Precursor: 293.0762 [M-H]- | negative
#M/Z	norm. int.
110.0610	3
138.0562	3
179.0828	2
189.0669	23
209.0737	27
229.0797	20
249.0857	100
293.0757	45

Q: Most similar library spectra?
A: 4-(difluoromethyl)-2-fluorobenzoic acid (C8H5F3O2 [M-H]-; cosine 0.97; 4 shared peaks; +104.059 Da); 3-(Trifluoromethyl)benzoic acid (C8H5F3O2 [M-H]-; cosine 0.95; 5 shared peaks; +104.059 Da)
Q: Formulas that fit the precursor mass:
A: C13H17ClF2O3 (+0.2 ppm), C11H13F3N2O4 (+2.5 ppm), C9H10F4N6O (-5.9 ppm), C14H18N2OS2 (-8.8 ppm); 49 CHNOPSFCl formulas within 10 ppm
Q: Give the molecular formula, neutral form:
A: C11H13F3N2O4
Q: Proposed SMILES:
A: O=C1C(NC(=O)C2(C(=O)O)CC2)CCN1CC(F)(F)F
Q: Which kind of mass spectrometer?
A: Bruker timsTOF Pro 2
Q: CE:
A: 20 eV
